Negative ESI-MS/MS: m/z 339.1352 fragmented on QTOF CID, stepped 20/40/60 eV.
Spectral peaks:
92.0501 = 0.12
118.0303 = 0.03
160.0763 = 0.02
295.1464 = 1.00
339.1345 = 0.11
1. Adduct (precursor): [M-H]-
2. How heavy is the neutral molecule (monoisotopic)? 340.1423
3. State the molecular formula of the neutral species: C19H20N2O4
4. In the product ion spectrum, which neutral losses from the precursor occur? CO2 (carbon dioxide) to 295.1464
5. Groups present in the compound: carboxylic acid, amide, methoxy, benzene ring, pyridine
6. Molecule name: 6-{[cyclopropyl(4-methoxyphenyl)methyl]carbamoyl}-2-methylpyridine-3-carboxylic acid
7. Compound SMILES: COc1ccc(C(NC(=O)c2ccc(C(=O)O)c(C)n2)C2CC2)cc1
